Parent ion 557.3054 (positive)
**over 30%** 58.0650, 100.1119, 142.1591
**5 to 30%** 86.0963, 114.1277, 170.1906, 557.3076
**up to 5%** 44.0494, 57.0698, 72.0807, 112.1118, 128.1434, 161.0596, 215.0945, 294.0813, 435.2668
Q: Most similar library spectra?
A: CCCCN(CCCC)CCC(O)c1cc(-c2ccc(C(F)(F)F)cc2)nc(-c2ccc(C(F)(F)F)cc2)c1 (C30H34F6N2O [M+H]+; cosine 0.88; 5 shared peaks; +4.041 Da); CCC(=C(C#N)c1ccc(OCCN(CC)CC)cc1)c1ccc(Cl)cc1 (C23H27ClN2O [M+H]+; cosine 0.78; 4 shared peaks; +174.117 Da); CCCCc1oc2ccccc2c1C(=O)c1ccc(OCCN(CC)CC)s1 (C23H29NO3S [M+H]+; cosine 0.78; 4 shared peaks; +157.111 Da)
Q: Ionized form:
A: [M+H]+
Q: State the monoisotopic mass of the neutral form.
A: 556.2971
Q: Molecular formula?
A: C31H44N2O5S
Q: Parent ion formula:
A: C31H45N2O5S+
Q: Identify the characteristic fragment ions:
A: 57.0698 = butyl cation
Q: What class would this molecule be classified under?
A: Organooxygen compounds / Carbonyl compounds
Q: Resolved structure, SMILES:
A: CCCCc1oc2ccc(NS(C)(=O)=O)cc2c1C(=O)c1ccc(OCCCN(CCCC)CCCC)cc1
Q: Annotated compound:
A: Dronedarone
Q: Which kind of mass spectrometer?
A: Orbitrap ID-X
Q: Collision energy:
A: NCE 20/45/60 merged
